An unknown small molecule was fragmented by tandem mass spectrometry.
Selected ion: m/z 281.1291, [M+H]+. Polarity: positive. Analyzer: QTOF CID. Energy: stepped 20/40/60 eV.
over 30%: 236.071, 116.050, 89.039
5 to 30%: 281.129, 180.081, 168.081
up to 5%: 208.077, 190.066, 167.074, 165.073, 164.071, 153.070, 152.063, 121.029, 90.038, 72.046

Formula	C17H16N2O2
Groups	amide; nitrile; benzene ring
Smiles	CN(C)C(=O)c1ccccc1OCc1ccccc1C#N
